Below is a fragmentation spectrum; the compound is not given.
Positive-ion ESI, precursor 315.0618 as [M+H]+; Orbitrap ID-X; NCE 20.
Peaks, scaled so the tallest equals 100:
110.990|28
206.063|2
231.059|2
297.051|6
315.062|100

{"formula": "C16H14N2OS2", "smiles": "c1sc(NC(=O)c2cccs2)nc1-c1cc(C)ccc1C"}
